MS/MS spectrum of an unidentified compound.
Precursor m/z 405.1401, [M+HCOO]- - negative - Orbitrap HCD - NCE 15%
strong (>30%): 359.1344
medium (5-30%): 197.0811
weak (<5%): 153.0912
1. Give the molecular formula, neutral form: C16H24O9
2. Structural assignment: CC1CCC2C(C(=O)O)=COC(OC3OC(CO)C(O)C(O)C3O)C12
3. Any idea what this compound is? 8-Epideoxyloganic acid
4. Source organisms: Argylia radiata, Nepeta cataria, Pedicularis verticillata, Pedicularis kansuensis, among others
